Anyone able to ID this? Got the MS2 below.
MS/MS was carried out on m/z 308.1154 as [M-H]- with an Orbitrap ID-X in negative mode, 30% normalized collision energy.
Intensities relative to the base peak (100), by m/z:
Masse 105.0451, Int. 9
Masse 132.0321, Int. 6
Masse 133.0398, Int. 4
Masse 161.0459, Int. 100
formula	C16H15N5O2
smiles	O=C(NCCc1ccccc1)Nc1ccc2[nH]nnc(=O)c2c1
